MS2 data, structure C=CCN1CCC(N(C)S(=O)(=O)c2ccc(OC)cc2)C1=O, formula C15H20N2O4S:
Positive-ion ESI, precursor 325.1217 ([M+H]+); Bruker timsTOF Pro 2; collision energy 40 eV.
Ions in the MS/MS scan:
Tall (above 30% of base peak):
77.0392,92.0258,107.0495,123.0440,171.0117
Medium (5-30%):
79.0548,95.0494,96.0808,124.0758,125.0836,135.0553,153.1024
